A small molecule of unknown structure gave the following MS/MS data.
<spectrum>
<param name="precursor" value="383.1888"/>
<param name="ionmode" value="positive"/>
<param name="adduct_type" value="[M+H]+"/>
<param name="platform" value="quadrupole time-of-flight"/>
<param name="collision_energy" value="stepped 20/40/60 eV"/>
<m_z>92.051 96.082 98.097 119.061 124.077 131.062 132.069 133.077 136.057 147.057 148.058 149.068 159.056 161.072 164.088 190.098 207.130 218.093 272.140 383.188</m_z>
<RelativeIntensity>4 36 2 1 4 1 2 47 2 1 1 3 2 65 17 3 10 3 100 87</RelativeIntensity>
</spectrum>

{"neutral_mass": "382.1805", "precursor_ion": "C21H24FN4O2+", "fragments": "272.140 C15H18N3O2+, 218.093 C11H12N3O2+, 207.130 C12H16FN2+, 164.088 C10H11FN+, 96.082 C6H10N+", "formula": "C21H23FN4O2", "rdbe": "12", "groups": "amide, lactam, tertiary amine, aniline nitrogen, benzene ring, piperidine, aryl fluoride", "smiles": "O=C1CN(C(=O)CN2CCC(Nc3ccc(F)cc3)CC2)c2ccccc2N1", "name": "4-(2-{4-[(4-fluorophenyl)amino]piperidin-1-yl}acetyl)-1,2,3,4-tetrahydroquinoxalin-2-one"}
